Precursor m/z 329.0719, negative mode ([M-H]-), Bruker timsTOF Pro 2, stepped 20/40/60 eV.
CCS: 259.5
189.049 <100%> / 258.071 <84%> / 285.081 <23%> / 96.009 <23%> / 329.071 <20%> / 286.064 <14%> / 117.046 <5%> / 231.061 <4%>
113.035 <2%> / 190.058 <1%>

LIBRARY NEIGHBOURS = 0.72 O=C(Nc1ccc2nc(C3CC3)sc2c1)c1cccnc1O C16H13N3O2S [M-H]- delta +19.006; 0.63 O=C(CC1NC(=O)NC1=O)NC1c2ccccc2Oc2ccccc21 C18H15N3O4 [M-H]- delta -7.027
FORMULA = C15H14N4O3S
SMILES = Cc1csc(-c2cccc(NC(=O)CC3NC(=O)NC3=O)c2)n1
NAME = 2-(2,5-dioxoimidazolidin-4-yl)-N-[3-(4-methyl-1,3-thiazol-2-yl)phenyl]acetamide
